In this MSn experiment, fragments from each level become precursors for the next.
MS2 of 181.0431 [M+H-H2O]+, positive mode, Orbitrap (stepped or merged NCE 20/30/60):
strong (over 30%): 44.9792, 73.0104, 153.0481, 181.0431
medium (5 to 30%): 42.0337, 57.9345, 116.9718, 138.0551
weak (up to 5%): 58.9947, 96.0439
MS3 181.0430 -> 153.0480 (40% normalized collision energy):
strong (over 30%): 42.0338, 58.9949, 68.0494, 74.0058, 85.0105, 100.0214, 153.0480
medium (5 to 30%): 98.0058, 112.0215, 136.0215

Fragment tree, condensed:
C8H9N2OS+ -(CO)-> C7H9N2S+
Which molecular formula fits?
C8H10N2O2S
Compound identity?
5-(cyclopropylamino)-3-methyl-1,2-thiazole-4-carboxylic acid
Putative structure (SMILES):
Cc1nsc(NC2CC2)c1C(=O)O
